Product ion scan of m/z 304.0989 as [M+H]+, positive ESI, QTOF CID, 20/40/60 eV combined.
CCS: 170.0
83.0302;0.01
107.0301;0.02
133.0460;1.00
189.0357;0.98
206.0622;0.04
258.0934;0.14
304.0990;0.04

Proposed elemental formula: C16H14FNO4. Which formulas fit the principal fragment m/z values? 258.0934 C15H13FNO2+, 189.0357 C11H6FO2+, 133.0460 C9H6F+. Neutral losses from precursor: CH2O2 (formic acid (or H2O + CO)) to 258.0934. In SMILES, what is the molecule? c1cc(C(=O)NC(C(=O)O)C2CC2)oc1-c1ccc(F)cc1.
